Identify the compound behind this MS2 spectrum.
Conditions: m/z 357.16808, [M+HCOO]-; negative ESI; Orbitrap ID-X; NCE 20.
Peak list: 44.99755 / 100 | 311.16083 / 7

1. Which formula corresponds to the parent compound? C16H20N6O
2. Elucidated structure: NC(=O)c1cnccc1N1CCC(c2nnc3n2CCC3)CC1
